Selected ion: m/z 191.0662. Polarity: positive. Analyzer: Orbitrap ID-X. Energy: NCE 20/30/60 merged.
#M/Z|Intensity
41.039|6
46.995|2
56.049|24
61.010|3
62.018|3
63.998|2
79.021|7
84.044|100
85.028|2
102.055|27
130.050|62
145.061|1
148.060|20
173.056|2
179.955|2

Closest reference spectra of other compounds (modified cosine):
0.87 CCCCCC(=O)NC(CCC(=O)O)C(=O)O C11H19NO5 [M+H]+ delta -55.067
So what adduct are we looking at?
[M+H]+
Molecular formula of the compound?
C6H10N2O5
Fragmentation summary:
148.060 C5H10NO4+, 130.050 C5H8NO3+, 102.055 C4H8NO2+, 84.044 C4H6NO+, 56.049 C3H6N+
Neutral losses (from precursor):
CHNO (isocyanic acid) to 148.060
Candidate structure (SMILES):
NC(=O)NC(CCC(=O)O)C(=O)O
What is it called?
Carglumic acid
